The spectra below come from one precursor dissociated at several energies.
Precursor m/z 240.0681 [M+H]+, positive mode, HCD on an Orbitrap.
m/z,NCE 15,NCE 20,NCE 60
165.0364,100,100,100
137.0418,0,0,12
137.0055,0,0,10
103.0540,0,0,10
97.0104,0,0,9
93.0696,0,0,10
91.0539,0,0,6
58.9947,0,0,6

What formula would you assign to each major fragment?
165.0364 C9H9OS+; 137.0418 C8H9S+
Deduce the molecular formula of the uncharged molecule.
C11H13NO3S
Proposed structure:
O=C(O)CNC(=O)c1cc2c(s1)CCCC2
